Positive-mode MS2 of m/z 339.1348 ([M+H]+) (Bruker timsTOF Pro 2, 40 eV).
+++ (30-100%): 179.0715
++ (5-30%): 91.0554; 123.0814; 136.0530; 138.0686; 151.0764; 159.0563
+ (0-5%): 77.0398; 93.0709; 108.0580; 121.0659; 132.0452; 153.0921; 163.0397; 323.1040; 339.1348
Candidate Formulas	C19H18N2O4 (+2.6 ppm), C9H16F2N8O4 (+3.7 ppm), C13H27N2O2PS2 (+7.0 ppm), C10H21F3N2O7 (-7.6 ppm), C12H23N2O7P (+9.6 ppm); 70 CHNOPSFCl formulas within 10 ppm
Formula	C19H18N2O4
Fragments	179.0715 C10H11O3+, 159.0563 C9H7N2O+, 151.0764 C9H11O2+, 123.0814 C8H11O+, 91.0554 C7H7+
Smiles	COc1cc(C(=O)Nc2ccc(-c3cnco3)cc2)cc(OC)c1C
Name	3,5-dimethoxy-4-methyl-N-[4-(1,3-oxazol-5-yl)phenyl]benzamide
